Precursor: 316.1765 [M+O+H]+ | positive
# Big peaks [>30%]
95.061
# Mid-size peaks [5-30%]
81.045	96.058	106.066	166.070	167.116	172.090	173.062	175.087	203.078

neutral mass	299.1746
formula	C16H21N5O
fragments	175.087 C10H11N2O+; 95.061 C5H7N2+; 81.045 C4H5N2+
smiles	N1(C(=O)c2ccncc2)CCCN(Cc2nccn2C)CC1
instrument	Bruker timsTOF Pro 2
collision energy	40 eV
ccs	174.9
